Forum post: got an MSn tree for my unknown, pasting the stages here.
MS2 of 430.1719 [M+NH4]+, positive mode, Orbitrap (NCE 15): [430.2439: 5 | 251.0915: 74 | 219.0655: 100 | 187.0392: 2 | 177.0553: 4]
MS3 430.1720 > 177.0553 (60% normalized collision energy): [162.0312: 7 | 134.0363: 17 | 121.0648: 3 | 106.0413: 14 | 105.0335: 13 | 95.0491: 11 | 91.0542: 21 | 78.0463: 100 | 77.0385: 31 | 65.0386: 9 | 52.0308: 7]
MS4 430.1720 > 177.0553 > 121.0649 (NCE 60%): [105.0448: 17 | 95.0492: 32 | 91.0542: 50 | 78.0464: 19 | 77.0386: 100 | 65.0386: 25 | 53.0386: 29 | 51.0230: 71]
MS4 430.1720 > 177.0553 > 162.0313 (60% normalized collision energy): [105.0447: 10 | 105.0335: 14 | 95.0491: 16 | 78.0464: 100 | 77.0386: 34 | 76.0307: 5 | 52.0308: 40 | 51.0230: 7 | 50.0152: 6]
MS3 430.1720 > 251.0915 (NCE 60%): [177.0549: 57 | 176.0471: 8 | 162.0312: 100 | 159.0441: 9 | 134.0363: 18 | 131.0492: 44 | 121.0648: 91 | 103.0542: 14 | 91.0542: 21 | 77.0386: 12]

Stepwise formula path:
C19H28NO10+ -(C9H19NO7)-> C10H9O3+ -(C2O2)-> C8H9O+
C19H28NO10+ -(C9H19NO7)-> C10H9O3+ -(CH3)-> C9H6O3+
C19H28NO10+ -(C6H13NO5)-> C13H15O5+
- What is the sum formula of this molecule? C19H24O10
- Structure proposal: COC(=O)CCc1cc2ccoc2c(OC)c1OC1OC(CO)C(O)C(O)C1O
- Which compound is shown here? Cnidioside B methyl ester
